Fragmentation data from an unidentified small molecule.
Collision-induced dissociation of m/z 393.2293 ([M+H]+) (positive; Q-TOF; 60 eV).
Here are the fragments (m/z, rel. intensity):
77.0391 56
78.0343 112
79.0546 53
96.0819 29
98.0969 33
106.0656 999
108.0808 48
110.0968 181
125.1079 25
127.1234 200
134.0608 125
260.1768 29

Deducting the [M+H]+ adduct from the precursor gives 393.2293 - 1.0073 = 392.2220 Da.
Taking C23H28N4O2 from the 55 candidates at 10 ppm (+2.0 ppm error, RDBE 12).
Key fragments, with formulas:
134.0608 C8H8NO+, loss of C15H21N3O
127.1234 C7H15N2+, loss of C16H14N2O2
110.0968 C7H12N+, loss of C16H17N3O2
106.0656 C7H8N+, loss of C16H21N3O2
78.0343 C5H4N+, loss of C18H25N3O2
Pretty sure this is CC(C(=O)N1CC2CCCN(C(=O)C(C)c3cccnc3)C2C1)c1cccnc1 - formula checks out as C23H28N4O2.
